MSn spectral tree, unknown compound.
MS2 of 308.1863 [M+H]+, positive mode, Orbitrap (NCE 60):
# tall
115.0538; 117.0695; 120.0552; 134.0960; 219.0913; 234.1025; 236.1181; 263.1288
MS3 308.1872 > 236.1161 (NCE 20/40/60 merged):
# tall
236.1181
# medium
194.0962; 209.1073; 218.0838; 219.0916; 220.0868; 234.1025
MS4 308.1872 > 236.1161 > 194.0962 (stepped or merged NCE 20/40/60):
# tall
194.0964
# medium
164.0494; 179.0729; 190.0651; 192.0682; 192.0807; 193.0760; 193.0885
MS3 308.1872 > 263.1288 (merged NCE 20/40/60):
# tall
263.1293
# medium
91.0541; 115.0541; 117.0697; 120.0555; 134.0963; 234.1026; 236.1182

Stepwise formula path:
C18H22N5+ -(C2H7N)-> C16H15N4+
What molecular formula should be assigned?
C18H21N5
What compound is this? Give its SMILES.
Cc1ccc(C(CNc2ncnc3ncccc23)N(C)C)cc1
